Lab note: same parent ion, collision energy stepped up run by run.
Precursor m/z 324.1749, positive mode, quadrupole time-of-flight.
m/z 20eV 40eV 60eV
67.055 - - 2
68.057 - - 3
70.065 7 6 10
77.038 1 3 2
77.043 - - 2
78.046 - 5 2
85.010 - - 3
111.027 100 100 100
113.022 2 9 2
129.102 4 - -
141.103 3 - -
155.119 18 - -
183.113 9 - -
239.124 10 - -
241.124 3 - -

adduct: [M+H]+
formula: C16H25N3O2S
smiles: Cc1ccsc1CN(C)C(=O)C1CCCN1C(=O)NC(C)C
